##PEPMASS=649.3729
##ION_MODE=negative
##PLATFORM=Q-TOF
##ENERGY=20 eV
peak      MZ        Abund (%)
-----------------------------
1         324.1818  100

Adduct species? [2M-H]-. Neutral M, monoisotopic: 325.1903. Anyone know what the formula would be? C18H23N5O. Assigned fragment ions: 324.1818 C18H22N5O-.
